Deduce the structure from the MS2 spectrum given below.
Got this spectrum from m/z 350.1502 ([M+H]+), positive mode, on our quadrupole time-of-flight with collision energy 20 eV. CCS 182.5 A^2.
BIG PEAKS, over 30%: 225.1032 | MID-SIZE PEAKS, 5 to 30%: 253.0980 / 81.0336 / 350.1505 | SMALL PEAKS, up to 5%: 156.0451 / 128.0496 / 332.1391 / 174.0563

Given [M+H]+, one obtains M = 350.1502 - 1.0073 = 349.1429 Da.
65 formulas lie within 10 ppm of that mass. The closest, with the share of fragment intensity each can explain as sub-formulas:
C20H19N3O3 +0.8 ppm, 100%
C13H19N9OS -1.2 ppm, 100%
C17H20FN3O4 -2.5 ppm, 100%
Candidate C20H19N3O3 preferred (+0.8 ppm, RDBE 13); candidates such as C13H19N9OS achieve the same coverage only with more heteroatom kinds.
Subformula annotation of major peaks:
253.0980 C15H13N2O2+, loss of C5H7NO
225.1032 C14H13N2O+, loss of C6H7NO2
81.0336 C5H5O+, loss of C15H15N3O2
Formula C20H19N3O3 - structure O=C(NCc1ccco1)C1CCCN1C(=O)c1ccc2ccccc2n1.
